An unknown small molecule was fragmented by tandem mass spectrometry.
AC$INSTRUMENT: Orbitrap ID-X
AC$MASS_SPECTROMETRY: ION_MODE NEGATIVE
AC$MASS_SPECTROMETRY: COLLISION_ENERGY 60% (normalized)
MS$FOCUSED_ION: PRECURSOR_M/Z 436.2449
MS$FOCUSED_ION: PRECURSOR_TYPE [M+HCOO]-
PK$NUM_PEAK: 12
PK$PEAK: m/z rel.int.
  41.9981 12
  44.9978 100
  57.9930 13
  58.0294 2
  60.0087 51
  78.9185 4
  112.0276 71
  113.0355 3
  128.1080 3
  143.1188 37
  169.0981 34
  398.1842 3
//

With [M+HCOO]- as the ion type, we get M = 436.2449 - 44.9982 = 391.2467.
Formula: C21H33N3O4, -1.0 ppm, RDBE 7 (one of 16 candidates at 5 ppm).
Fragments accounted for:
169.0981 C8H13N2O2-, loss of C14H21NO4
143.1188 C7H15N2O-, loss of C15H19NO5
112.0276 C4H4N2O2-, loss of C18H30NO4
60.0087 CH2NO2-, loss of C21H32N2O4
57.9930 CNO2-, loss of C21H34N2O4
44.9978 CHO2-, loss of C21H33N3O4
41.9981 CNO-, loss of C21H34N2O5; cyanate
Compound: CNC(=O)C(NC(=O)C(CCCc1ccccc1)C(C)N(O)C=O)C(C)(C)C; Formula: C21H33N3O4
How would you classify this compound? Peptidomimetics / Hybrid peptides
